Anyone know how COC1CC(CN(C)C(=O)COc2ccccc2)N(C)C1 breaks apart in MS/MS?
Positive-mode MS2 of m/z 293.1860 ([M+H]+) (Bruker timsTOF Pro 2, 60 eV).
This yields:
strong (>30%): 77.040 80.050 81.058 82.066 94.066 96.082
medium (5-30%): 79.055 84.082 100.077 107.050 114.092 128.108
weak (<5%): 78.035 84.046 108.081 113.085
